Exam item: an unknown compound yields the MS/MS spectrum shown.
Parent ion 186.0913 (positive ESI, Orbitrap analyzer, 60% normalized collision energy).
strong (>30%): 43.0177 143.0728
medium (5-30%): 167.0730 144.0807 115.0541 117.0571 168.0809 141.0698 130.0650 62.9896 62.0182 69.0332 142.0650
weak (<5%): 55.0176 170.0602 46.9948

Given [M+H]+, one obtains M = 186.0913 - 1.0073 = 185.0840 Da.
2 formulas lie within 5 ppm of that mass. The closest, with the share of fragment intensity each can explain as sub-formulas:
C12H11NO -0.2 ppm, 93%
C4H13ClFN5 -1.8 ppm, 2%
m/z 43.0177 fits C12H11NO (as C2H3O+) and rules out C4H13ClFN5.
Top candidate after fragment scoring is C12H11NO at -0.2 ppm with RDBE 8.
Fragment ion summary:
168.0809 C12H10N+, loss of water (H2O)
167.0730 C12H9N+, loss of H3O
144.0807 C10H10N+, loss of C2H2O
143.0728 C10H9N+, loss of C2H3O
130.0650 C9H8N+, loss of C3H4O; indolylmethyl (quinolinium)
117.0571 C8H7N+, loss of C4H5O
43.0177 C2H3O+, loss of C10H9N
Explained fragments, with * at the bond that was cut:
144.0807 *C=Cc1c[nH]c2ccccc12
143.0728 *C=Cc1c[nH]c2ccccc12
117.0571 *c1c[nH]c2ccccc12
Identified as CC(=O)C=Cc1c[nH]c2ccccc12 (molecular formula C12H11NO).
